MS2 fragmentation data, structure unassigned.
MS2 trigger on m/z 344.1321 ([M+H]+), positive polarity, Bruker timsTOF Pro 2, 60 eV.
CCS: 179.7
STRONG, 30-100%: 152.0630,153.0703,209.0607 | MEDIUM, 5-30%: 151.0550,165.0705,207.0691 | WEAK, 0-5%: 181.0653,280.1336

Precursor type [M+H]+; M(neutral) = 344.1321 - 1.0073 = 343.1248 Da.
Mass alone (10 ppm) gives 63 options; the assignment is C19H21NO3S, error +1.8 ppm, RDBE 10.
Sub-formulas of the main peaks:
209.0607 C14H9O2+, loss of C5H13NOS
207.0691 C14H9NO+, loss of C5H13O2S
165.0705 C13H9+, loss of C6H13NO3S
153.0703 C12H9+, loss of C7H13NO3S
152.0630 C12H8+, loss of C7H14NO3S
151.0550 C12H7+, loss of C7H15NO3S
Interpreted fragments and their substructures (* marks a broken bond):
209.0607 *C(=O)c1oc2c(ccc3ccccc32)c1C
Verdict: N-(1-methanesulfinylpropan-2-yl)-N,3-dimethylnaphtho[1,2-b]furan-2-carboxamide, formula C19H21NO3S, SMILES C(=O)(c1oc2c(ccc3ccccc32)c1C)N(C)C(C)CS(C)=O.
